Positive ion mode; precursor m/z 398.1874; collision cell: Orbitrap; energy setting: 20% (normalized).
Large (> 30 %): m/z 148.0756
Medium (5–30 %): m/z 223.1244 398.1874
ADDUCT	[M+H]+
NEUTRAL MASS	397.1802
FORMULA	C22H24FN3O3
FRAGMENTS	223.1244 C12H16FN2O+; 148.0756 C9H10NO+
GROUPS	amide, secondary amine, benzene ring, piperidine, aryl fluoride
NAME	4-fluoro-N-[1-(2,3,4,5-tetrahydro-1,4-benzoxazepine-5-carbonyl)piperidin-4-yl]benzamide
SMILES	O=C(NC1CCN(C(=O)C2NCCOc3ccccc32)CC1)c1ccc(F)cc1
